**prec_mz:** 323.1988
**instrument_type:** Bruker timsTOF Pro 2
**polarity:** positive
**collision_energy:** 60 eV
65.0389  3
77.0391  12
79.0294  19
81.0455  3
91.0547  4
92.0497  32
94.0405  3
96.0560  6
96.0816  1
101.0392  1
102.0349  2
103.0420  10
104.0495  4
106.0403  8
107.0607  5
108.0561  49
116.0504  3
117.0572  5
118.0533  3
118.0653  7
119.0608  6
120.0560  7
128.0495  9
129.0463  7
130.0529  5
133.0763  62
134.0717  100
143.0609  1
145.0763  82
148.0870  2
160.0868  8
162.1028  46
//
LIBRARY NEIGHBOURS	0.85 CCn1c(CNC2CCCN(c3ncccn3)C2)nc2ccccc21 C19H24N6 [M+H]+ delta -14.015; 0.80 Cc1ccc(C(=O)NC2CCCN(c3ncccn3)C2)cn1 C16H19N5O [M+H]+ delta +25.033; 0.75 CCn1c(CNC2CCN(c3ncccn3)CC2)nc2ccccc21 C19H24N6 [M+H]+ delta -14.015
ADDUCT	[M+H]+
CANDIDATE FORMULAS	C18H22N6 (+2.9 ppm), C17H26N2O4 (+7.0 ppm), C15H26N6S (-7.6 ppm); 24 CHNOPSFCl formulas within 10 ppm
FORMULA	C18H22N6
DIAGNOSTIC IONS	77.0391 = phenyl
SMILES	Cn1c(CNC2CCCN(c3ncccn3)C2)nc2ccccc21
